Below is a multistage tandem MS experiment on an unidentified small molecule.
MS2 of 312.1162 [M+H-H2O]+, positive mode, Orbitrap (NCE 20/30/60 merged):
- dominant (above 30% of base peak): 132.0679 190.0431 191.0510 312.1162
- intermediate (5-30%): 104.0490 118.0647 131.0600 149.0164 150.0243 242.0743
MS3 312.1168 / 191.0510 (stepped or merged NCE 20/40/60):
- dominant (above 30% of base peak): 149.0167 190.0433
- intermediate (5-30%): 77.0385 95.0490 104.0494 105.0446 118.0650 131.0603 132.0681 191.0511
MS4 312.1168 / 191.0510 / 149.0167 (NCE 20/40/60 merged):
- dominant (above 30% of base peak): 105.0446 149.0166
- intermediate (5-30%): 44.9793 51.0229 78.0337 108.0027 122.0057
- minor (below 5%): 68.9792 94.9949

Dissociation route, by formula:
C17H18N3OS+, minus C8H9O gives C9H9N3S+, minus C2H4N gives C7H5N2S+
Question: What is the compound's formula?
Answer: C17H19N3O2S
Question: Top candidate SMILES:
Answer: Cc1ccc(C)c(OCC(=O)NNC(=S)Nc2ccccc2)c1
